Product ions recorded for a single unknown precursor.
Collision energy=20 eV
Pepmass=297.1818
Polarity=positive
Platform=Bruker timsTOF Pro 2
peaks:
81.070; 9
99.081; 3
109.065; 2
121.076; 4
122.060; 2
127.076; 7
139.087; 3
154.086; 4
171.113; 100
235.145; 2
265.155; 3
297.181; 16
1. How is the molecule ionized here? [M+H]+
2. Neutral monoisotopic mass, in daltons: 296.1736
3. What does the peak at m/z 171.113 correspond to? C8H15N2O2+
4. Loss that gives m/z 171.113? C7H10O2
5. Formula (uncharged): C15H24N2O4
6. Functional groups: methoxy
7. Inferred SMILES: COCC1(c2noc(C3CCCOCC3)n2)CCOCC1
